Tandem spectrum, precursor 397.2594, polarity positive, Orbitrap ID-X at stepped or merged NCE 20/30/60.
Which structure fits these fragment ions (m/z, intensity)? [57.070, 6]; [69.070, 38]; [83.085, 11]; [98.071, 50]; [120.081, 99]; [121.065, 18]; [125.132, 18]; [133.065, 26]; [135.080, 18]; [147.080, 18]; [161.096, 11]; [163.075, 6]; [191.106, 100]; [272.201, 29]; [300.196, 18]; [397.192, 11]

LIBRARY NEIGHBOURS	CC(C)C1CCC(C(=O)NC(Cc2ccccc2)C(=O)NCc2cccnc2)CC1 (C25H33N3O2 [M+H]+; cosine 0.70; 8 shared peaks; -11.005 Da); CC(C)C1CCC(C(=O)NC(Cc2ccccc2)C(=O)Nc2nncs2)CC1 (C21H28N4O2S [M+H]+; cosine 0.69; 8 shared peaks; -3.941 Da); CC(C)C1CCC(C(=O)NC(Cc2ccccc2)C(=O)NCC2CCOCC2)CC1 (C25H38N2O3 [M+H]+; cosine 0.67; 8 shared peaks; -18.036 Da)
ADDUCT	[M+H]+
NEUTRAL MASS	396.2525
FORMULA	C23H32N4O2
RDBE	10
SMILES	CC(C)C1CCC(C(=O)NC(Cc2ccccc2)C(=O)Nc2cnn(C)c2)CC1
